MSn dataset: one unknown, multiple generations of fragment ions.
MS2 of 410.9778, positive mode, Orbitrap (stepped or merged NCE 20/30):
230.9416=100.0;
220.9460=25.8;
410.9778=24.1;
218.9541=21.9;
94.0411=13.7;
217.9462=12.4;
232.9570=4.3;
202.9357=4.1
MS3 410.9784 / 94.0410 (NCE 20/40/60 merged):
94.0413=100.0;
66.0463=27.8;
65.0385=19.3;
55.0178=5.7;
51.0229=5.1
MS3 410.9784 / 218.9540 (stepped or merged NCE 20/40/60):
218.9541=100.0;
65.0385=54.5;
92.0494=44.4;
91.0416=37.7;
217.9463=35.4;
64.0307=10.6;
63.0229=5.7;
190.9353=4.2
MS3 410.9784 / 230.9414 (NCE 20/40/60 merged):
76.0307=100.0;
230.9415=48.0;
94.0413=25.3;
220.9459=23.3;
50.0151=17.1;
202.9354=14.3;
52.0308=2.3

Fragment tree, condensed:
C14H12IN4OS+, minus C8H6N3OS gives C6H6IN+
{"adduct": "[M+H]+", "formula": "C14H11IN4OS", "smiles": "CC(=O)c1nnc(-c2cccs2)n1Nc1ccc(I)cc1"}
